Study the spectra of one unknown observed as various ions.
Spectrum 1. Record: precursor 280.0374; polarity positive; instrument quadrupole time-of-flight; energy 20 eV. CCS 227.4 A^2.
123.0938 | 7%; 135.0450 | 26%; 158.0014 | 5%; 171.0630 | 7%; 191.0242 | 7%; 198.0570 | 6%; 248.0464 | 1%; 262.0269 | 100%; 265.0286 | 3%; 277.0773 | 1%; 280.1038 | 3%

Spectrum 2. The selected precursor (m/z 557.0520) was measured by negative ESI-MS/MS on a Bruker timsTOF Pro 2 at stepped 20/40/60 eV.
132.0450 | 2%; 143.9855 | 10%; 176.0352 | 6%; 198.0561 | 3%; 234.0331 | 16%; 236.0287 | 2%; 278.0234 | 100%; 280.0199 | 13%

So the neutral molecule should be 279.0301 from 280.0374 as [M+H]+; 279.0296 from 557.0520 as [2M-H]-.
Molecular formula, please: C13H10ClNO4
Main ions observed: from the [2M-H]- precursor, 278.0234 C13H9ClNO4-, 234.0331 C12H9ClNO2-, 198.0561 C12H8NO2-, 176.0352 C9H6NO3-, 143.9855 C5H3ClNO2-
Annotated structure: O=C(O)c1cccc(CNC(=O)c2ccc(Cl)o2)c1
